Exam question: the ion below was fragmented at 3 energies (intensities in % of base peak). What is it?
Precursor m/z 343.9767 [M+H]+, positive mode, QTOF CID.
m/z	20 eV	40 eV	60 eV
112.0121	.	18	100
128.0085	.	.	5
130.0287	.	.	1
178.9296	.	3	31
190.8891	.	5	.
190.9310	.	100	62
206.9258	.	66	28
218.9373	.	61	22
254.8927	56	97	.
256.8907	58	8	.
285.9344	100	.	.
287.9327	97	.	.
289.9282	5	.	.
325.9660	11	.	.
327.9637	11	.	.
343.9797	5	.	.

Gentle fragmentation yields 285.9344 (C7H7BrF2NO2S+) as the main ion, while stronger fragmentation makes 112.0121 (C6H2F2+) the main ion.
Suggest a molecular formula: C10H12BrF2NO3S
Resolved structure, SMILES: CC(CO)N(C)S(=O)(=O)c1ccc(F)c(Br)c1F
